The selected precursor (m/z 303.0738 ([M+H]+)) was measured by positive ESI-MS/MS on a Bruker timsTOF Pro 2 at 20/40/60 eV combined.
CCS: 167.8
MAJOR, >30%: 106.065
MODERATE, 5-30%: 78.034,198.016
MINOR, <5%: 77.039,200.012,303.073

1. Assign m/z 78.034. C5H4N+
2. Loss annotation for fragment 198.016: C7H7N
3. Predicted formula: C14H14N4S2
4. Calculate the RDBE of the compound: 10
5. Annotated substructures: thioether, pyridine, thiophene
6. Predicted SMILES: Cn1c(SCCc2ccccn2)nnc1-c1cccs1
7. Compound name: 2-(2-{[4-methyl-5-(thiophen-2-yl)-4H-1,2,4-triazol-3-yl]sulfanyl}ethyl)pyridine
